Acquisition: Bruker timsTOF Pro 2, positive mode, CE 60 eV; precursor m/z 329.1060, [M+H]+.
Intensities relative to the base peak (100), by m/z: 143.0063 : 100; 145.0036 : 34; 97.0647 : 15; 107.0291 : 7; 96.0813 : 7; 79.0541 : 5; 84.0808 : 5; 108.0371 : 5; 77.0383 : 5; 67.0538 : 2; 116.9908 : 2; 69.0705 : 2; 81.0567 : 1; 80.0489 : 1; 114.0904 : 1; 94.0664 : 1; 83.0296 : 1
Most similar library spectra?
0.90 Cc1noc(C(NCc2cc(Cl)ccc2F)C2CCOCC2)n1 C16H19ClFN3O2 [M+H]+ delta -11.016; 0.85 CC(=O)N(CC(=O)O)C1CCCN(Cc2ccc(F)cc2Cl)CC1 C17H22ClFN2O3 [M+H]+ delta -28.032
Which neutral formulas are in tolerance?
C15H18ClFN2O3 (-0.8 ppm), C10H18ClF5N2O2 (+3.1 ppm), C15H21Cl2F3 (+4.5 ppm), C8H12F4N8O2 (-9.8 ppm); 71 CHNOPSFCl formulas within 10 ppm
Give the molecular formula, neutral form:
C15H18ClFN2O3
Q: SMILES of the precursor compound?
NC(=O)C1(CNC(=O)Cc2c(F)cccc2Cl)CCOCC1
